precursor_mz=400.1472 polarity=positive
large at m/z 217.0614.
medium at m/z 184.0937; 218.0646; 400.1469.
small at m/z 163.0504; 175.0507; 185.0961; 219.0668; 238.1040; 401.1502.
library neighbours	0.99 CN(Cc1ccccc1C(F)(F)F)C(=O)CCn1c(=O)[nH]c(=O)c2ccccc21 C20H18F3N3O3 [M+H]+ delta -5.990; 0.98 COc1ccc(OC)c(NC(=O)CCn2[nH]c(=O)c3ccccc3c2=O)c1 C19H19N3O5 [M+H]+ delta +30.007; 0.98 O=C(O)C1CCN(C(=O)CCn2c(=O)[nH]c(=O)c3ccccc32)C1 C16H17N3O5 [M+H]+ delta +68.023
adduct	[M+H]+
formula	C21H19F2N3O3
fragments	217.0614 C11H9N2O3+; 184.0937 C10H12F2N+; 175.0507 C9H7N2O2+
groups	amide, benzene ring, aryl fluoride
smiles	O=C(CCn1[nH]c(=O)c2ccccc2c1=O)N(Cc1c(F)cccc1F)C1CC1
name	N-cyclopropyl-N-[(2,6-difluorophenyl)methyl]-3-(1,4-dioxo-1,2,3,4-tetrahydrophthalazin-2-yl)propanamide
instrument	Bruker timsTOF Pro 2
collision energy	20 eV
ccs	188.0
